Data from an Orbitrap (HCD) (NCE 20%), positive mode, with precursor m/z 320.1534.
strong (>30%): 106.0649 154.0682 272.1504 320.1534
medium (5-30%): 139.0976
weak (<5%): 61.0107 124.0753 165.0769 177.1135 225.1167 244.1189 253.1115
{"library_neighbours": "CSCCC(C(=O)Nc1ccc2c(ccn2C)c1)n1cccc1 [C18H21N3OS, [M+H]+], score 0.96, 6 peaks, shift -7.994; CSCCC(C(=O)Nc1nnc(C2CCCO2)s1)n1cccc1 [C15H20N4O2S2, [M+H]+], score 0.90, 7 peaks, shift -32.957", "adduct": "[M+H]+", "neutral_mass": "319.1467", "formula": "C15H21N5OS", "fragments": "272.1504 C14H18N5O+, 225.1167 C10H17N4S+, 154.0682 C8H12NS+, 139.0976 C6H11N4+, 106.0649 C7H8N+, 61.0107 C2H5S+", "smiles": "CSCCC(C(=O)Nc1n[nH]c(C2CCC2)n1)n1cccc1"}
